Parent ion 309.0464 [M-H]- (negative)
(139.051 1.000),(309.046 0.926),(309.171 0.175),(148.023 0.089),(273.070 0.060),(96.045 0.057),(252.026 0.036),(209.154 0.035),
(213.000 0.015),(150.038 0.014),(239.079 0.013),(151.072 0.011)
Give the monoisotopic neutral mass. 310.0543. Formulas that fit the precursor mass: C12H11FN4O3S (+0.3 ppm), C13H15N2O3PS (-1.4 ppm), C14H15ClN2O2S (-1.9 ppm), C10H8F2N8S (-7.7 ppm), C8H13F3O9 (+8.1 ppm); 81 CHNOPSFCl formulas within 10 ppm. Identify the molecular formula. C14H15ClN2O2S. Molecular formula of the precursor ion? C14H14ClN2O2S-. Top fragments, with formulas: 273.070 C14H13N2O2S-, 148.023 C8H6NS-, 139.051 C6H7N2O2-. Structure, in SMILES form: Cc1noc(C)c1C(=O)NC1CCCc2sc(Cl)cc21. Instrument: Bruker timsTOF Pro 2. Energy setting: 20 eV. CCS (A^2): 192.2.
